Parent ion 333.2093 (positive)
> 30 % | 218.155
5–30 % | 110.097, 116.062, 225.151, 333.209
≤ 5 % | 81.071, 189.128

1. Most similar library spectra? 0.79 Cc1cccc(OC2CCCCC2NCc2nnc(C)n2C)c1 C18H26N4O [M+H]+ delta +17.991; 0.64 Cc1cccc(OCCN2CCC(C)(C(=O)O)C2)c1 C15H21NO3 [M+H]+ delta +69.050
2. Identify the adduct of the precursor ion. [M+H]+
3. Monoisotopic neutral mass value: 332.2012
4. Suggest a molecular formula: C18H25FN4O
5. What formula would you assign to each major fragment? 225.151 C11H18FN4+; 218.155 C14H20NO+; 116.062 C4H7FN3+; 110.097 C7H12N+
6. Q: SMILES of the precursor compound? Cc1cccc(OC2CCCCC2NCc2ncnn2CCF)c1
7. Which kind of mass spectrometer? Bruker timsTOF Pro 2
8. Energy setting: 20 eV
9. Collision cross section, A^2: 182.8
